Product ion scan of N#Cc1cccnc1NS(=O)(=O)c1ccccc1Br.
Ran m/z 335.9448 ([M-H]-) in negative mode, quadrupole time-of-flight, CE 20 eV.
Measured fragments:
335.944	327
271.983	712
192.058	51
78.919	999
Collision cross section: 159.6
